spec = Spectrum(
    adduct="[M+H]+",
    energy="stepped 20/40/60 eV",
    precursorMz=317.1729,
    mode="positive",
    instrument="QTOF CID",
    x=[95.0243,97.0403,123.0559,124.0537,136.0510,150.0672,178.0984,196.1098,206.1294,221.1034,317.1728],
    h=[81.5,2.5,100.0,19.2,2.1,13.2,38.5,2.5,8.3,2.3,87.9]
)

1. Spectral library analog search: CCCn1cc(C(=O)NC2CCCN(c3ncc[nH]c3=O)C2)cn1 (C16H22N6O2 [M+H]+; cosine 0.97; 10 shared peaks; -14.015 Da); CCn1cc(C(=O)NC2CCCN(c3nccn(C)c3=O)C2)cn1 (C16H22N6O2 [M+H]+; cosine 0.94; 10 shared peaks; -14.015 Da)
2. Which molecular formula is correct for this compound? C15H20N6O2
3. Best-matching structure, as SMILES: CCn1cc(C(=O)NC2CCCN(c3ncc[nH]c3=O)C2)cn1
